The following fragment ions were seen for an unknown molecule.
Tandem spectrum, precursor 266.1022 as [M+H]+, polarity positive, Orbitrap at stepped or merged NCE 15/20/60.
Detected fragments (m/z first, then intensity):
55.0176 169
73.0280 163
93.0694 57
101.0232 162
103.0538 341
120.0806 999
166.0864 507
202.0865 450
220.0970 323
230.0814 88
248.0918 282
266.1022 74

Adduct [M+H]+ -> M = 266.1022 - 1.0073 = 265.0949 Da
We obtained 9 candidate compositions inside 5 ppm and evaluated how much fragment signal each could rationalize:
C13H15NO5 -0.4 ppm, 98%
C11H17F2NO2S +0.4 ppm, 78%
C7H16N5O4P +3.5 ppm, 66%
Flag: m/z 202.0865 has no C11H17F2NO2S-derived formula; C13H15NO5 gives C12H12NO2+.
On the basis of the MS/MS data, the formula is C13H15NO5 (-0.4 ppm; 7 rings and double bonds).
Main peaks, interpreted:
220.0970 C12H14NO3+, loss of formic acid (or H2O + CO) (CH2O2)
202.0865 C12H12NO2+, loss of CH4O3
166.0864 C9H12NO2+, loss of C4H4O3
120.0806 C8H10N+, loss of C5H6O5; phenylalanine immonium
103.0538 C8H7+, loss of C5H9NO5
Q: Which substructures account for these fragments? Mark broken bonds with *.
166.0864 *NC(Cc1ccccc1)C(=O)O
120.0806 *NC(*)Cc1ccccc1
103.0538 *C(*)Cc1ccccc1
Class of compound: Carboxylic acids and derivatives / Amino acids, peptides, and analogues
The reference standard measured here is Succinic acid L-phenylalanine, C13H15NO5, O=C(O)CCC(=O)NC(Cc1ccccc1)C(=O)O.
Alternative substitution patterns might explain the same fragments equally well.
